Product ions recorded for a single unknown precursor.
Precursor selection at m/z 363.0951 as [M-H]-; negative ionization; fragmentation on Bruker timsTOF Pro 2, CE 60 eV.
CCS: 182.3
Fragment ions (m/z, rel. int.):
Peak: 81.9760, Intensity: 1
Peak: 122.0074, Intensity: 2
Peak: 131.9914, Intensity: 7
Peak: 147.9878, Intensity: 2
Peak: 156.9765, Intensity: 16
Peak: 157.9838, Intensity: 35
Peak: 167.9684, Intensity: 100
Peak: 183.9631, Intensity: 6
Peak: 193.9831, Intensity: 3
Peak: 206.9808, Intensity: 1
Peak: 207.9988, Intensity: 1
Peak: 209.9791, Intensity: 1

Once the [M-H]- adduct is accounted for, M = 363.0951 + 1.0073 = 364.1024 Da.
133 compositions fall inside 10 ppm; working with C18H21ClN2O2S (+3.2 ppm; RDBE 9).
The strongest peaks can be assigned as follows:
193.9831 C9H5ClNS-, loss of C9H15NO2
183.9631 C7H3ClNOS-, loss of C11H17NO
167.9684 C7H3ClNS-, loss of C11H17NO2
157.9838 C6H5ClNS-, loss of C12H15NO2
156.9765 C9HOS-, loss of C9H19ClN2O
131.9914 C7H2NS-, loss of C11H18ClNO2
Proposed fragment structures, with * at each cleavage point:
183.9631 *Sc1ccc(Cl)cc1NC(*)=O
157.9838 *Nc1cc(Cl)ccc1S*
The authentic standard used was 2-(6-chloro-3-oxo-3,4-dihydro-2H-1,4-benzothiazin-2-yl)-N-cyclopentyl-N-cyclopropylacetamide, C18H21ClN2O2S, SMILES O=C1Nc2cc(Cl)ccc2SC1CC(=O)N(C1CCCC1)C1CC1.
